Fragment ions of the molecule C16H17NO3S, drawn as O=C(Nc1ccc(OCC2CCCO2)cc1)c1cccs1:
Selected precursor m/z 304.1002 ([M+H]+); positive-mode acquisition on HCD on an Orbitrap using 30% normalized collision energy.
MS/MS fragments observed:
mass	rel_int	annotation
43.0176	0.43	C2H3O+
57.0695	0.35	C4H9+
67.0538	0.63	C5H7+
85.0643	1.00	C5H9O+
110.9895	0.57	C5H3OS+
125.0050	0.05
220.0426	0.67	C11H10NO2S+
304.1008	0.13	C16H18NO3S+
